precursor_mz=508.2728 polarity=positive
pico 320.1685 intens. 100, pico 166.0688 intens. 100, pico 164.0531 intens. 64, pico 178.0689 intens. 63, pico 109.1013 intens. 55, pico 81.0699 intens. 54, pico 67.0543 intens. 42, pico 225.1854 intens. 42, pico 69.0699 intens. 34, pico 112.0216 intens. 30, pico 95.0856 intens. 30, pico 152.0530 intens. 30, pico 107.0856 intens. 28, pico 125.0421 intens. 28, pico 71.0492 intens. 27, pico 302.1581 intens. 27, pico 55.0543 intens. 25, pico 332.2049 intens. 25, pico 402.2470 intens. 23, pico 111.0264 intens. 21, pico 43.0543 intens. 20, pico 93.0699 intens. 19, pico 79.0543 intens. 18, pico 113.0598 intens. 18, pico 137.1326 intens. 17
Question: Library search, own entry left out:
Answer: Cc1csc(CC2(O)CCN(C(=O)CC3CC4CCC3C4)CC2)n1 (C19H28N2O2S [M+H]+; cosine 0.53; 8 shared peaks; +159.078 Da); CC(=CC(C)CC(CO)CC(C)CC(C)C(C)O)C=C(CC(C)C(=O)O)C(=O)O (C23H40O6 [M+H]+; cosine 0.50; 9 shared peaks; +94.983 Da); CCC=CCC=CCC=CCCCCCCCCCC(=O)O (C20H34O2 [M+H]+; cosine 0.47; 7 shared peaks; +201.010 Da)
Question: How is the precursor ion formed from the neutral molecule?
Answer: [M+H]+
Question: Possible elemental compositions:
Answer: C27H41NO6S (+0.1 ppm), C22H41F4NO5S (+2.7 ppm), C23H35ClFN9O (+3.6 ppm); 89 CHNOPSFCl formulas within 5 ppm
Question: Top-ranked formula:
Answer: C27H41NO6S
Question: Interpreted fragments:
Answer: 43.0543 C3H7+
Question: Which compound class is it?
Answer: Epothilones and analogues
Question: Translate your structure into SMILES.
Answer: CC(=Cc1csc(C)n1)C1CC2OC2(C)CCCC(C)C(O)C(C)C(=O)C(C)(C)C(O)CC(=O)O1
Question: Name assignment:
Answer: Epothilone B
Question: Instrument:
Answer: Orbitrap ID-X
Question: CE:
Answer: merged NCE 20/30/60
